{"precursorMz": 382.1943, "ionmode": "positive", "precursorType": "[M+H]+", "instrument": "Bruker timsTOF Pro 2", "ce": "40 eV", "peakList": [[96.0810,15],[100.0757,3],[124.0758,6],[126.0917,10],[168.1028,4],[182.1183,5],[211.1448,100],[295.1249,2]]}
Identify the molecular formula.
C19H25F2N3O3
Precursor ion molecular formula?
C19H26F2N3O3+
What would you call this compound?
N-(3,4-difluorophenyl)-3-[3-(morpholine-4-carbonyl)piperidin-1-yl]propanamide
Resolved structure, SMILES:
O=C(CCN1CCCC(C(=O)N2CCOCC2)C1)Nc1ccc(F)c(F)c1
